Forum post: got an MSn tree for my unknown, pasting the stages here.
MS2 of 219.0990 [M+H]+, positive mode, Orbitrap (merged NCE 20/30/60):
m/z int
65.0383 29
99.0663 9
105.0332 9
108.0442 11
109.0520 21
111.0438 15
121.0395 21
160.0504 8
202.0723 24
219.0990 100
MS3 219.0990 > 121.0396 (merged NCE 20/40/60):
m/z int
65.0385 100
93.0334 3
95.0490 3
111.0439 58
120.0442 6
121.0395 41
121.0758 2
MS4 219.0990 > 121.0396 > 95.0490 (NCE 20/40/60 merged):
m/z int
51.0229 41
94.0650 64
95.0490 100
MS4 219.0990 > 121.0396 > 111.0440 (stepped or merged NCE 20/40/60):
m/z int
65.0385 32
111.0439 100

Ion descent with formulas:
C9H11N6O+ -(C3H6N4)-> C6H5N2O+
Q: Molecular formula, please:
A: C9H10N6O
Q: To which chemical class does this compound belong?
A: Benzenoids > Phenols > 1-hydroxy-2-unsubstituted benzenoids
Q: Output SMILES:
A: Nc1n[nH]c(N)c1N=Nc1ccc(O)cc1
